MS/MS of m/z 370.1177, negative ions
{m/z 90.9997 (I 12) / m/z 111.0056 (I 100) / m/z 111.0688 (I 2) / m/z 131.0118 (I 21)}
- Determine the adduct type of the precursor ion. [M-H]-
- Formula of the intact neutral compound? C20H16F3N3O
- Which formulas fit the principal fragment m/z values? 131.0118 C6H2F3-, 111.0056 C6HF2-
- Which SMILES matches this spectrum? Cc1c(C2CC2)nn(-c2ccccc2)c1NC(=O)c1c(F)cc(F)cc1F
- Instrument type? Bruker timsTOF Pro 2
- CE: 60 eV
- CCS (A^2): 187.0
